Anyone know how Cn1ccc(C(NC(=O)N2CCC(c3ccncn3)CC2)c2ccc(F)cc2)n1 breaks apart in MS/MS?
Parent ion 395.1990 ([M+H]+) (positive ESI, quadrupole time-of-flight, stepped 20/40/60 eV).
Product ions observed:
n	Peak m/z	norm. int. (%)
1	128.0496	3
2	147.0489	3
3	148.0563	19
4	162.0729	12
5	172.0552	5
6	174.0597	9
7	189.0826	100
CCS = 281.9
